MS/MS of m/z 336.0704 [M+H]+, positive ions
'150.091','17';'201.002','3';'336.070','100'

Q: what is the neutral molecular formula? C15H18BrN3O. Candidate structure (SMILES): Brc1cnn(CC2CN(CCOc3ccccc3)C2)c1. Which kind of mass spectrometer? Orbitrap ID-X. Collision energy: 20% (normalized).
